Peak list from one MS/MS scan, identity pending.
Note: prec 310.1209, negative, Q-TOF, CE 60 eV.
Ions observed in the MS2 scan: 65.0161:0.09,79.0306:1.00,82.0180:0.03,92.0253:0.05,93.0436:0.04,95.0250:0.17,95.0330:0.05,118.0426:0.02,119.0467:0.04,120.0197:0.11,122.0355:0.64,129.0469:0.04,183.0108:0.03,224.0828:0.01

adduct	[M-H]-
formula	C17H17N3O3
smiles	CC1C(NC(=O)c2cnc(C(=O)O)cn2)CC1c1ccccc1
